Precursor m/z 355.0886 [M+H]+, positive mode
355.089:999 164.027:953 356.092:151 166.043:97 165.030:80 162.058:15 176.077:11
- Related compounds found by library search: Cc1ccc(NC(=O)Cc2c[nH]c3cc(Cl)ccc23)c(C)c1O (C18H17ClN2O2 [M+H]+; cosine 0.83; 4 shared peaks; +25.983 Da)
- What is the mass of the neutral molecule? 354.0805
- Formula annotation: C16H19ClN2O3S
- SMILES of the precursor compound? CS(=O)(=O)CC1CCN(C(=O)Cn2ccc3ccc(Cl)cc32)C1
- Instrument: Bruker timsTOF Pro 2
- Collision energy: 20 eV
- CCS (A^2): 177.7
